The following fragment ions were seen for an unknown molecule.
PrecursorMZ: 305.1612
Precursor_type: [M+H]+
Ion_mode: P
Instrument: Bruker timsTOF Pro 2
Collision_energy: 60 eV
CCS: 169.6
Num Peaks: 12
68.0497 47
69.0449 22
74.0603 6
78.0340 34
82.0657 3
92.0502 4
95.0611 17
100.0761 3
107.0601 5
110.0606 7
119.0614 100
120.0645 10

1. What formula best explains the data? C15H20N4O3
2. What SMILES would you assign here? COC1CC(c2ncc[nH]2)N(C(=O)Cc2c(C)noc2C)C1
